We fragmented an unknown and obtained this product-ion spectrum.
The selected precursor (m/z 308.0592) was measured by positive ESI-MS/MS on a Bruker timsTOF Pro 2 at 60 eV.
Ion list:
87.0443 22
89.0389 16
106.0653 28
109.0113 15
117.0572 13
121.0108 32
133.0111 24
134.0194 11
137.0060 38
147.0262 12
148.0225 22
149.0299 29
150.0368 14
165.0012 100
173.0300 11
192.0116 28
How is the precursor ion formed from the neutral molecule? [M+H]+. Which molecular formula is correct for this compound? C14H13NO5S. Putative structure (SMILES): O=C(O)c1cc2cc(NC(=O)C3COCCO3)ccc2s1.
